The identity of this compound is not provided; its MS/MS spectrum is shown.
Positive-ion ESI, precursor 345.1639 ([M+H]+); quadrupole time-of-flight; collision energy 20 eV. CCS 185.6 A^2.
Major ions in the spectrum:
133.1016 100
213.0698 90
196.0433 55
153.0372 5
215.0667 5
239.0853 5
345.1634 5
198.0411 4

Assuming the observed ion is [M+H]+, M is 345.1639 - 1.0073 = 344.1566 Da.
With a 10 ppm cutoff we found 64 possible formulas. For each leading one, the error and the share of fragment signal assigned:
C12H24N8S2 +0.3 ppm, 100%
C16H25FN2O3S -1.1 ppm, 100%
C19H24N2O2S +2.3 ppm, 100%
C14H25ClN6S +4.7 ppm, 100%
No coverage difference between C19H24N2O2S and C12H24N8S2 was observed; formula = C19H24N2O2S (+2.3 ppm, RDBE 9).
Can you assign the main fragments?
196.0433 C9H10NO2S+, loss of C10H15N
153.0372 C8H9OS+, loss of C11H16N2O
133.1016 C10H13+, loss of C9H12N2O2S
Give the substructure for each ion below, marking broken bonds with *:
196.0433 *C(=O)NCc1ccc(S(C)=O)cc1
153.0372 *Cc1ccc(S(C)=O)cc1
133.1016 *C(C)c1cccc(C)c1C
This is 1-[1-(2,3-dimethylphenyl)ethyl]-3-[(4-methanesulfinylphenyl)methyl]urea (C19H24N2O2S): C(=O)(NCc1ccc(S(C)=O)cc1)NC(C)c1cccc(C)c1C
